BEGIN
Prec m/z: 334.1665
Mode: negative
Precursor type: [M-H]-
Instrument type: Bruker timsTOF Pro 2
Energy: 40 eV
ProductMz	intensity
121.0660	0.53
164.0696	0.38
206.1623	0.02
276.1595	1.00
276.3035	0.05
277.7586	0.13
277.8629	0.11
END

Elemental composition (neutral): C18H25NO5
Molecular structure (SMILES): N(C(=O)c1cc(C)c(OCC(=O)O)c(C)c1)C1(CC)CCOCC1
